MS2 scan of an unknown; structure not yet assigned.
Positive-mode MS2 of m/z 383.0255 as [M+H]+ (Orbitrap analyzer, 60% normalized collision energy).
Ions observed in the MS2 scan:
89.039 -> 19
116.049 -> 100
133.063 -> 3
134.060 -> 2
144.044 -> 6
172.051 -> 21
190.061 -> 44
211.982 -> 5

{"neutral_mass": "382.0178", "fragments": "211.982 C7H7BrN3+, 172.051 C9H6N3O+, 133.063 C7H7N3+", "formula": "C16H11BrN6O", "smiles": "O=C(Nc1n[nH]c2cc(Br)ccc12)c1cc(-c2cccnc2)n[nH]1"}
